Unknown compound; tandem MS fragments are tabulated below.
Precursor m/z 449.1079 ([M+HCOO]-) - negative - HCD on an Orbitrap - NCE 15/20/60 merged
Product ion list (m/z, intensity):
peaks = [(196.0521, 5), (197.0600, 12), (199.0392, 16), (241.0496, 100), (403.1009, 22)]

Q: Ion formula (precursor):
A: C21H21O11-
Q: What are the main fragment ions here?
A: 403.1009 C20H19O9-, 241.0496 C14H9O4-, 197.0600 C13H9O2-
Q: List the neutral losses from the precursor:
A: CH2O2 (formic acid from the adduct) to 403.1009
Q: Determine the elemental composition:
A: C20H20O9
Q: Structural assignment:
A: OCC1OC(Oc2cc(O)cc(-c3cc4ccc(O)cc4o3)c2)C(O)C(O)C1O
Q: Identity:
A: MMGP
Q: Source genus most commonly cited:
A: Morus
